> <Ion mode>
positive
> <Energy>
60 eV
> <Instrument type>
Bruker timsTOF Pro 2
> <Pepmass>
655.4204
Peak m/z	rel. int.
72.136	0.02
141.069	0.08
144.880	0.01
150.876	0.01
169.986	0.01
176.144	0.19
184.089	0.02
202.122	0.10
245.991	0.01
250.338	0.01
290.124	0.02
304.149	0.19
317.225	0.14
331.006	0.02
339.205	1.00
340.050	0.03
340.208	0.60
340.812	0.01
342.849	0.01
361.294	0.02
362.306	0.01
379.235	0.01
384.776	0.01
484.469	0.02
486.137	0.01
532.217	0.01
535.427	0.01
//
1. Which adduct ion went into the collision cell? [2M+Na]+
2. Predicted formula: C19H28N2O2
3. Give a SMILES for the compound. Cc1ccccc1CC1CCCN1C(=O)NC1CCC(O)CC1
